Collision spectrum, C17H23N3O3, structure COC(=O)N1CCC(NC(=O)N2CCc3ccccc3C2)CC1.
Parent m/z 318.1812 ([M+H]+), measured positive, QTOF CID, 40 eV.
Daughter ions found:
mz: [91.054, 105.071, 115.055, 116.049, 117.070, 134.097, 140.050, 142.065, 160.076]
intensity: [3, 7, 15, 3, 25, 42, 3, 100, 52]
Collision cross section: 176.2
